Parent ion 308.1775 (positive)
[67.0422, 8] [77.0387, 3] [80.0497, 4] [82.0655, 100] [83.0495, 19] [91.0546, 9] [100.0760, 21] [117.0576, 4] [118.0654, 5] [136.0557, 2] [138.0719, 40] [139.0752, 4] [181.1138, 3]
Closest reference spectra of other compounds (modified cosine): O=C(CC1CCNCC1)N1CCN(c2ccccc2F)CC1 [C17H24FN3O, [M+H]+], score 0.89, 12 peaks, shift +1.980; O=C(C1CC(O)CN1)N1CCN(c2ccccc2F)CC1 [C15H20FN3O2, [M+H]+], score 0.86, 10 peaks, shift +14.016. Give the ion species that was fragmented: [M+H]+. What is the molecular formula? C16H22FN3O2. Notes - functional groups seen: amide, alcohol, primary amine, aniline nitrogen, benzene ring, piperazine, aryl fluoride. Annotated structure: NC1(C(=O)N2CCN(c3ccccc3F)CC2)CCC(O)C1. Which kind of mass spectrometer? Bruker timsTOF Pro 2. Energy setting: 60 eV. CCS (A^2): 176.9.
